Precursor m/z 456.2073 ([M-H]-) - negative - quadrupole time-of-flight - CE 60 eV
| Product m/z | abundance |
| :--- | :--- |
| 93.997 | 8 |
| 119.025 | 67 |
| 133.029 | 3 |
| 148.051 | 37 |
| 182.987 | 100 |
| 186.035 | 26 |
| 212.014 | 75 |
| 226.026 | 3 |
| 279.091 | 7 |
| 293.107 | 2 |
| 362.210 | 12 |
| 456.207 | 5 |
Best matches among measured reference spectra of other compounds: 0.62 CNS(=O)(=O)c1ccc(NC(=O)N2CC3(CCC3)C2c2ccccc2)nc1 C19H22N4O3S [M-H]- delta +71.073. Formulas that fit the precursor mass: C23H31N5O3S (-0.4 ppm), C19H33F2NO9 (+4.9 ppm), C15H36ClN9OS2 (-5.9 ppm); 147 CHNOPSFCl formulas within 10 ppm. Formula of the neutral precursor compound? C23H31N5O3S. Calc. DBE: 11. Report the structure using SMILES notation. c1(NC(=O)N2CCN(Cc3ccccc3)C3(CCCCC3)C2)ccc(S(=O)(=O)NC)cn1. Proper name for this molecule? 1-benzyl-N-[5-(methylsulfamoyl)pyridin-2-yl]-1,4-diazaspiro[5.5]undecane-4-carboxamide.
